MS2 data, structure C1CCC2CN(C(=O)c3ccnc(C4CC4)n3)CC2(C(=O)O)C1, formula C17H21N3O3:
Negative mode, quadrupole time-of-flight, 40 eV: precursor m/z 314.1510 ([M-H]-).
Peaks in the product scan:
91.0306(29%) C5H3N2-
117.0453(4%) C7H5N2-
119.0619(100%) C7H7N2-
162.0694(2%)
175.0758(19%)
270.1619(24%) C16H20N3O-
CCS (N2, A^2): 182.7
